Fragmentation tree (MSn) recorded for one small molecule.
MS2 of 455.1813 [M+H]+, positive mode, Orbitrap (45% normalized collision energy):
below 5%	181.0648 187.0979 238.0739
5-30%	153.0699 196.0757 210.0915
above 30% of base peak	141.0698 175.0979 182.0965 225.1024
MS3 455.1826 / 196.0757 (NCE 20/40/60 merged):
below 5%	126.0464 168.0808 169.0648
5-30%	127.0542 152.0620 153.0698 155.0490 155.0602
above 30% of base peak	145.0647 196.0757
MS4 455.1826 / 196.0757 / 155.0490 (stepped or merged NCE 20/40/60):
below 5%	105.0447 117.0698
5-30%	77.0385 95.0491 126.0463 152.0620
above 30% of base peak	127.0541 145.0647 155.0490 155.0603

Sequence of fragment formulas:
C25H23N6O3+, minus C12H13N5O2 gives C13H10NO+, minus C2H3N gives C11H7O+
Formula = C25H22N6O3
Smiles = Cc1nc(-c2ccc(NC(=O)CN3C(=O)NC(C)(c4ccc5ccccc5c4)C3=O)cc2)n[nH]1
